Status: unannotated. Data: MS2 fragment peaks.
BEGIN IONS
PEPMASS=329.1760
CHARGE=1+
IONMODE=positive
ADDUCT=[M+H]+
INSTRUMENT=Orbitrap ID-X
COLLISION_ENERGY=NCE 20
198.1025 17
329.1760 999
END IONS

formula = C21H20N4
rdbe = 14
class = Organoheterocyclic compounds > Indoles and derivatives > Tryptamines and derivatives
groups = aniline nitrogen, benzene ring, pyridine, indole
smiles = c1ccc2c(CCNc3ccc(Nc4ccncc4)cc3)c[nH]c2c1
name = Serdemetan
